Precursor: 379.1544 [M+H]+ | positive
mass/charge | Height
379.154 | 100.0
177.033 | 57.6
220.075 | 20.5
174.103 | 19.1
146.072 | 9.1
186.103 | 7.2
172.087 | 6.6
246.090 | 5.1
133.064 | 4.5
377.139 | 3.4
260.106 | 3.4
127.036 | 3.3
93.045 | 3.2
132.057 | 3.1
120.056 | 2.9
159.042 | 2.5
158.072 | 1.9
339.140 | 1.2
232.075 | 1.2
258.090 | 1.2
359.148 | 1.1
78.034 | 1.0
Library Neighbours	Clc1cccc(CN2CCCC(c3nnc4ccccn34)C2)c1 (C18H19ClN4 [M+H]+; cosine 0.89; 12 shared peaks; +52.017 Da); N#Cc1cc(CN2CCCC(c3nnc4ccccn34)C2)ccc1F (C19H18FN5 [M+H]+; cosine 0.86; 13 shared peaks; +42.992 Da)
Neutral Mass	378.1468
Formula	C19H18F4N4
Precursor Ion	C19H19F4N4+
Fragments	220.075 C10H10F4N+, 177.033 C8H5F4+, 174.103 C10H12N3+
Smiles	Fc1cc(CN2CCCC(c3nnc4ccccn34)C2)cc(C(F)(F)F)c1
Name	1-{[3-fluoro-5-(trifluoromethyl)phenyl]methyl}-3-{[1,2,4]triazolo[4,3-a]pyridin-3-yl}piperidine
Instrument	Bruker timsTOF Pro 2
Collision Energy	20/40/60 eV combined
Ccs	184.3
